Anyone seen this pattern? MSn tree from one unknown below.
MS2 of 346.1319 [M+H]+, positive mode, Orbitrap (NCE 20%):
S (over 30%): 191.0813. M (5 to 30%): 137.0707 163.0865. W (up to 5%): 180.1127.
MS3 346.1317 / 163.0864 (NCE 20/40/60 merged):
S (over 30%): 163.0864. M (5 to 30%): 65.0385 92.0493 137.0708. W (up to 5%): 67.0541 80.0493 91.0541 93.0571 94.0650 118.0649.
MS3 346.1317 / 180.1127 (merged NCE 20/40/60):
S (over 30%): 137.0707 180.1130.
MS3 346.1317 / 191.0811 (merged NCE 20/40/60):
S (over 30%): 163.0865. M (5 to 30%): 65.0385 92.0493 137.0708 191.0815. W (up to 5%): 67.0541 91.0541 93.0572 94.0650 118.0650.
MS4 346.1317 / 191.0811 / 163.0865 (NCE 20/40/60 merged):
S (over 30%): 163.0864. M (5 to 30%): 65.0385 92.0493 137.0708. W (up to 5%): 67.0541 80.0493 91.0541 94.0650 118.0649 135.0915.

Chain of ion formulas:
C18H21ClN3O2+, minus C9H10ClNO gives C9H11N2O+
C18H21ClN3O2+, minus C9H7ClO gives C9H14N3O+
C18H21ClN3O2+, minus C8H10ClN gives C10H11N2O2+, minus CO gives C9H11N2O+
formula: C18H20ClN3O2
smiles: CC(C(=O)NCCc1ccc(Cl)cc1)n1nc2c(cc1=O)CCC2
